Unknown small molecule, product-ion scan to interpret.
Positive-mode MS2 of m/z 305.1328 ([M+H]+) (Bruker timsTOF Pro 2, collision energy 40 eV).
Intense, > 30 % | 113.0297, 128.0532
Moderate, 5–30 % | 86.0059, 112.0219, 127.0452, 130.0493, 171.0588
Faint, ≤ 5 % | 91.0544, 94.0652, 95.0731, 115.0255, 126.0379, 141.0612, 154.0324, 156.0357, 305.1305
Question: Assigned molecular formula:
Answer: C16H20N2O2S
Question: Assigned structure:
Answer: c1ccccc1CC(CO)NC(=O)c1cnc(C(C)C)s1
